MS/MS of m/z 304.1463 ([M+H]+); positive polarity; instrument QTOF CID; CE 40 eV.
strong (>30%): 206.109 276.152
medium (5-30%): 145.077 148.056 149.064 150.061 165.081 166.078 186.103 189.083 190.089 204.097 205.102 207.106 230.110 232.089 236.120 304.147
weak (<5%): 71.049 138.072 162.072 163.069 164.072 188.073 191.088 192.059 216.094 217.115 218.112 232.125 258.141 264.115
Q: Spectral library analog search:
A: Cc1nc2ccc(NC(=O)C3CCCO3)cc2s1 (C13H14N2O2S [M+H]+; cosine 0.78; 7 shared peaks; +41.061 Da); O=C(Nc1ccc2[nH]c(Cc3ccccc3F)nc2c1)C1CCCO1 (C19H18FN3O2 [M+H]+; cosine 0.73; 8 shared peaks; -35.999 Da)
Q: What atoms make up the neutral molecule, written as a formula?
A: C16H18FN3O2
Q: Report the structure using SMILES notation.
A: Cc1cc(C)n(-c2ccc(NC(=O)C3CCCO3)cc2F)n1
